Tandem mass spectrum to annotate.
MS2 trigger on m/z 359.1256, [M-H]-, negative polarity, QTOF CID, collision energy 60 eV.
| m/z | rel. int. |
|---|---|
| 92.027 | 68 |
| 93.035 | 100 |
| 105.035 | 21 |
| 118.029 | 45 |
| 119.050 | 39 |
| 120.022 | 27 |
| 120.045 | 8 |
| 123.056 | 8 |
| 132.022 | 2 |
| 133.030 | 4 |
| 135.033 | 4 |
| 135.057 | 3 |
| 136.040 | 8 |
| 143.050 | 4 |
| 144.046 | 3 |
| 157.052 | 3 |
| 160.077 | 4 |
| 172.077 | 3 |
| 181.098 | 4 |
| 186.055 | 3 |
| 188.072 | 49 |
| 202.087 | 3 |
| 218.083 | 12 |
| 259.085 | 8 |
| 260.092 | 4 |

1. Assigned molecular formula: C18H20N2O6
2. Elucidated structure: Cc1cc(C2(NC(=O)c3ccc(OCC(=O)O)cc3)CCOCC2)on1
